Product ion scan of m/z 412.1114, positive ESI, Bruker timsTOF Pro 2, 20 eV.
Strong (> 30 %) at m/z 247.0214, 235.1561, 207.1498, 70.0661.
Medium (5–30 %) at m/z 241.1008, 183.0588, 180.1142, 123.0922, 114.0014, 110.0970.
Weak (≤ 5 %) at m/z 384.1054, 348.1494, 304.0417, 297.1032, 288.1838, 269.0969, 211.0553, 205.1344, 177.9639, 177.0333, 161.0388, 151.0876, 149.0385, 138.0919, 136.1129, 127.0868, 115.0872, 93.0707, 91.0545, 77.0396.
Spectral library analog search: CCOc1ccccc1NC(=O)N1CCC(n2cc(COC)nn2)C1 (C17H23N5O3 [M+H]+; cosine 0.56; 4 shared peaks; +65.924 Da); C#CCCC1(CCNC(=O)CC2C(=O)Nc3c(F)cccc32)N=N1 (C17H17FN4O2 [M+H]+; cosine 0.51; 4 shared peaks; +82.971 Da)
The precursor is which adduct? [M+H]+
Neutral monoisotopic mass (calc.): 411.1035
What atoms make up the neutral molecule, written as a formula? C16H21N5O4S2
Determine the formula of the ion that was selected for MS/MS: C16H22N5O4S2+
What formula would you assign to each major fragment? 235.1561 C12H19N4O+; 207.1498 C12H19N2O+; 70.0661 C4H8N+
Give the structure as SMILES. C#CCCC1(CCNC(=O)C2CCCN2S(=O)(=O)c2sc(=O)[nH]c2C)N=N1
